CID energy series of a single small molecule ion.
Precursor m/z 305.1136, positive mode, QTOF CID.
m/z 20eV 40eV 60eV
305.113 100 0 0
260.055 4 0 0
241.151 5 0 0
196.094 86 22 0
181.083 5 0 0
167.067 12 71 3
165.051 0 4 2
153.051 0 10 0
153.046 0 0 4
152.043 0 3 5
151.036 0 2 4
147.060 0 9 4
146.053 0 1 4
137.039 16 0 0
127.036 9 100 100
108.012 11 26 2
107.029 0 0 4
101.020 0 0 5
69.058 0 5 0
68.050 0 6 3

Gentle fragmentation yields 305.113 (C13H19F2N2O2S+) as the main ion, while stronger fragmentation makes 127.036 (C7H5F2+) the main ion.
adduct	[M+H]+
fragments	196.094 C11H12F2N+; 167.067 C10H9F2+; 127.036 C7H5F2+; 108.012 C2H6NO2S+
formula	C13H18F2N2O2S
smiles	c1(F)ccc(F)c(C2CCCN(S(=O)(=O)N(C)C)C2)c1
name	3-(2,5-difluorophenyl)-N,N-dimethylpiperidine-1-sulfonamide
